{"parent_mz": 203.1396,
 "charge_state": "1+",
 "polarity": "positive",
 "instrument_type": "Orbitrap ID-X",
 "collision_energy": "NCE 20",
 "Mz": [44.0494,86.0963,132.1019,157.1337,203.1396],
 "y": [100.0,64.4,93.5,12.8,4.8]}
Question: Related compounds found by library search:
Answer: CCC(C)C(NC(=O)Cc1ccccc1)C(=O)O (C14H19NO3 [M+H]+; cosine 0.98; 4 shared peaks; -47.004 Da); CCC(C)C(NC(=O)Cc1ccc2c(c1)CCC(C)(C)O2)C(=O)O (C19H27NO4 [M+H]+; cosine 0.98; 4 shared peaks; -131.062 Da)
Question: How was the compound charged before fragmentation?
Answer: [M+H]+
Question: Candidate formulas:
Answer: C9H18N2O3 (+2.9 ppm)
Question: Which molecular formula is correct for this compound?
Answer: C9H18N2O3
Question: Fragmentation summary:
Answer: 157.1337 C8H17N2O+; 132.1019 C6H14NO2+; 86.0963 C5H12N+; 44.0494 C2H6N+
Question: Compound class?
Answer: Organic acids and derivatives > Carboxylic acids and derivatives > Amino acids, peptides, and analogues
Question: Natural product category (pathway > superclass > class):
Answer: Amino acids and Peptides / Small peptides / Dipeptides
Question: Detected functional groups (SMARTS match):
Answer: carboxylic acid; amide; primary amine
Question: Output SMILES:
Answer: CC(C)CC(NC(=O)C(C)N)C(=O)O
Question: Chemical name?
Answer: l-alanyl-l-leucine
Question: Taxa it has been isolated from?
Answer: Streptomyces chrestomyceticus, Panax ginseng
